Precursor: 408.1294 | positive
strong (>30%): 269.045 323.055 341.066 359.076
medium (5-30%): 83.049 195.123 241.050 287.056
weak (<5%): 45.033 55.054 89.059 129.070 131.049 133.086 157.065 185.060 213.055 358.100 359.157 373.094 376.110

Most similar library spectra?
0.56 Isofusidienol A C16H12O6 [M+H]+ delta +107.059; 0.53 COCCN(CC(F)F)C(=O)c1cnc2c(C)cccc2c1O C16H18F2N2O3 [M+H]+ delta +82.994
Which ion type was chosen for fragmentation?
[M+NH4]+
Which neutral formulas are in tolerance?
C14H22Cl2F6O (+1.0 ppm), C15H14F4N4O4 (+1.2 ppm), C19H18O9 (+1.3 ppm), C13H28ClN2O3PS2 (-3.0 ppm); 93 CHNOPSFCl formulas within 5 ppm
What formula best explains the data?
C19H18O9
Which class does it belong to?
Phenylpropanoids and polyketides / Depsides and depsidones
Proposed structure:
COCc1c(O)c(C(=O)O)c(C)c2c1OC(=O)c1c(C)cc(O)c(CO)c1O2
Which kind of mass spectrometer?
Orbitrap ID-X
Which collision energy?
stepped or merged NCE 15/20/60
